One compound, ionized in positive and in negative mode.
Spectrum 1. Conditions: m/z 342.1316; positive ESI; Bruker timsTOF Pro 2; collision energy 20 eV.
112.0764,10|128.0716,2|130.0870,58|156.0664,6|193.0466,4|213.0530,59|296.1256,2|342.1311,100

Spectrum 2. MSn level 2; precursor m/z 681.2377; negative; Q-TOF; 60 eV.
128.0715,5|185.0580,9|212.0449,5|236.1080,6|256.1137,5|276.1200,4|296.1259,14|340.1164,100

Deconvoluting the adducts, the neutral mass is 341.1243 from 342.1316 as [M+H]+, 341.1225 from 681.2377 as [2M-H]-.
Composition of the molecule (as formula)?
C17H18F3NO3
Interpreted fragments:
from the [M+H]+ precursor, 213.0530 C11H8F3O+; 156.0664 C7H10NO3+; 130.0870 C6H12NO2+; 112.0764 C6H10NO+
Assigned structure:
C1(C(=O)N2CCC(C(=O)O)CC2)CC1c1cccc(C(F)(F)F)c1
